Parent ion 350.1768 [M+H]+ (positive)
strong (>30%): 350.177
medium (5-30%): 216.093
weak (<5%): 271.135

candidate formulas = C13H28N5O2PS (-1.7 ppm), C20H20FN5 (-2.1 ppm), C14H28ClN5OS (-2.3 ppm), C9H22F3N7O4 (+2.8 ppm), C11H23N7O6 (-4.2 ppm); 23 CHNOPSFCl formulas within 5 ppm
formula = C20H20FN5
fragments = 216.093 C12H11FN3+
groups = tertiary amine, benzene ring, pyridine, piperazine, pyrimidine, aryl fluoride
smiles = Fc1c(-c2ccccc2)ncnc1N1CCN(Cc2ccncc2)CC1
instrument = Orbitrap ID-X
collision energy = NCE 20%
